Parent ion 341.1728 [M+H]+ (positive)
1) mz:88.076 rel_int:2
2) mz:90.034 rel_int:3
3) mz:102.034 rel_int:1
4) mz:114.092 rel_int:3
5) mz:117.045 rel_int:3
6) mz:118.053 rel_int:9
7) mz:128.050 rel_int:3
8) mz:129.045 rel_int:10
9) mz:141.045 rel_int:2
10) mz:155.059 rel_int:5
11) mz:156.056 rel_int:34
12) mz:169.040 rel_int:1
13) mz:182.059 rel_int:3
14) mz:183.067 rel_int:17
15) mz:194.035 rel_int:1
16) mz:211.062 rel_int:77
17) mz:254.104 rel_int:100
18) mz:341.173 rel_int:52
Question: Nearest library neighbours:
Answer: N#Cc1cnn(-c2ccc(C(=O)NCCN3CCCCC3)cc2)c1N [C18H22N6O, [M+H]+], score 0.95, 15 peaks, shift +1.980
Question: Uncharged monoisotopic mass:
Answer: 340.1648
Question: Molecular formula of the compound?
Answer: C17H20N6O2
Question: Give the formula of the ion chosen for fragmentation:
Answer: C17H21N6O2+
Question: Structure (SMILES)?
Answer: C(#N)c1cnn(-c2ccc(C(=O)NCCN3CCOCC3)cc2)c1N
Question: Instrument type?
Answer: Bruker timsTOF Pro 2
Question: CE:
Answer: 20/40/60 eV combined
Question: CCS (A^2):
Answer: 192.7
